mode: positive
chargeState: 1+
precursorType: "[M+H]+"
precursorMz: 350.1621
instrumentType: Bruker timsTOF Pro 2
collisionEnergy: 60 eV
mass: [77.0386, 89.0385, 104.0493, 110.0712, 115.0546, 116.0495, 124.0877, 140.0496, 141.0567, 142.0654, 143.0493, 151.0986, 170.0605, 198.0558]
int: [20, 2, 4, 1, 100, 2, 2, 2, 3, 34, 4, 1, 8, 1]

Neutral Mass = 349.1539
Precursor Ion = C19H20N5O2+
Fragments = 170.0605 C11H8NO+; 142.0654 C10H8N+; 141.0567 C10H7N+; 77.0386 C6H5+
Diagnostic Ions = 77.0386 = phenyl
Formula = C19H19N5O2
Rdbe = 13
Groups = amide; benzene ring; pyridine
Smiles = CCc1nnc2n1CCN(C(=O)c1ccnc(Oc3ccccc3)c1)C2
Name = 4-{3-ethyl-5H,6H,7H,8H-[1,2,4]triazolo[4,3-a]pyrazine-7-carbonyl}-2-phenoxypyridine
